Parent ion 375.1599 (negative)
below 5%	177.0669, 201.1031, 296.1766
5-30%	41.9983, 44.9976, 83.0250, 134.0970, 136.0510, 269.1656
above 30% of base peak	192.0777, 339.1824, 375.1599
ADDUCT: [M+Cl]-
NEUTRAL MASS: 340.1899
FORMULA: C19H24N4O2
FRAGMENTS: 339.1824 C19H23N4O2-, 192.0777 C9H10N3O2-, 136.0510 C6H6N3O-, 134.0970 C9H12N-, 41.9983 CNO-
DIAGNOSTIC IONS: 41.9983 = cyanate
SMILES: CC(C)c1cccc(NC(=O)C2CCCN(c3cn[nH]c(=O)c3)C2)c1
NAME: 1-(6-OXO-1,6-DIHYDROPYRIDAZIN-4-YL)-N-[3-(PROPAN-2-YL)PHENYL]PIPERIDINE-3-CARBOXAMIDE
INSTRUMENT: Orbitrap ID-X, MSn scans merged into one pseudo-MS2
COLLISION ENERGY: merged NCE 15/20/40/60
